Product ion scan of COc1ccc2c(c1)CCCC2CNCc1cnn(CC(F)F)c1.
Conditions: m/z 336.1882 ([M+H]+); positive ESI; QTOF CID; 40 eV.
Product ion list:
94.053(2)
121.065(2)
145.058(100)
147.081(3)
160.089(4)
175.112(22)
CCS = 179.5
